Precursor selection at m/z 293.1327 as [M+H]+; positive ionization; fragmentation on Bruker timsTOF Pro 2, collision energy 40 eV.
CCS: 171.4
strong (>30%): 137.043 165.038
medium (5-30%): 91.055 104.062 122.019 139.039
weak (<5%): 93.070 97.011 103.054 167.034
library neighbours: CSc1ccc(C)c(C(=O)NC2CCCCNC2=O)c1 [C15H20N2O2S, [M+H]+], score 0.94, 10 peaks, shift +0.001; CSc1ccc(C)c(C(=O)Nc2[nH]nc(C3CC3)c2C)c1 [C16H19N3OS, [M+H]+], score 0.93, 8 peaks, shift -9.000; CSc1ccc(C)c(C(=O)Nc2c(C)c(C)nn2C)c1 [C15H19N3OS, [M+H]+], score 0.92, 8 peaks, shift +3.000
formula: C15H20N2O2S
precursor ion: C15H21N2O2S+
fragments: 165.038 C9H9OS+; 137.043 C8H9S+; 122.019 C7H6S+; 103.054 C8H7+; 93.070 C7H9+; 91.055 C7H7+
smiles: CSc1ccc(C)c(C(=O)N2CCN(C(C)=O)CC2)c1
